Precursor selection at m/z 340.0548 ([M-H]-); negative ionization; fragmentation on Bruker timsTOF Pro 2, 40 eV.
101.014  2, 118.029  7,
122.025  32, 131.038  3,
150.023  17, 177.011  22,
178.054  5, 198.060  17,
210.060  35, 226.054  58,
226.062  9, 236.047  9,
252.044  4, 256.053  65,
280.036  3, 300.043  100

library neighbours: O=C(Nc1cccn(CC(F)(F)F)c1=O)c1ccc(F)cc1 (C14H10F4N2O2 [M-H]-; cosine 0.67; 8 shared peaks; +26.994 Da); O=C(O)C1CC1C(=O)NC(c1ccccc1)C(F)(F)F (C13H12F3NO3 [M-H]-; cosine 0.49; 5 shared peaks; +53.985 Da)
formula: C14H10F3N3O4
fragments: 300.043 C14H7FN3O4-; 256.053 C13H7FN3O2-; 177.011 C8H2FN2O2-; 150.023 C7H3FN2O-; 122.025 C6H4NO2-
smiles: c1cc([N+](=O)[O-])ccc1C(=O)Nc1cccn(CC(F)(F)F)c1=O
